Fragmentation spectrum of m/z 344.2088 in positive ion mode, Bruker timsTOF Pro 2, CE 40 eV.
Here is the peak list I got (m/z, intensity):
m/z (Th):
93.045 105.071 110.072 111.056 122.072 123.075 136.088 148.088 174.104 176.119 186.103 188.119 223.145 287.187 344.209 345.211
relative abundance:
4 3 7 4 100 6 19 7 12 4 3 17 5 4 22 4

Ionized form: [M+H]+. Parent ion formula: C18H26N5O2+. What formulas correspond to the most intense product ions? 188.119 C11H14N3+, 136.088 C7H10N3+, 122.072 C6H8N3+. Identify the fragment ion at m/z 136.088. C7H10N3+. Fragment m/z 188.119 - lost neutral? C7H12N2O2. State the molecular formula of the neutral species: C18H25N5O2. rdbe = 9. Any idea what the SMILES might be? Cc1ccnc(N2CCC(C3OCCCC3c3nc(C)no3)CC2)n1.
